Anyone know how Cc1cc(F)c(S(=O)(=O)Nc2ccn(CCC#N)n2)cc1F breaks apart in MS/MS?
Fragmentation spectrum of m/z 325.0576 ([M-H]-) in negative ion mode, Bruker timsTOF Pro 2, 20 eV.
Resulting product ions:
# mass/charge | Abund | Ion
127.0367 | 4 | C7H5F2-
190.9981 | 17 | C7H5F2O2S-
252.0244 | 11 | C10H7FN3O2S-
272.0312 | 100 | C10H8F2N3O2S-
CCS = 171.4
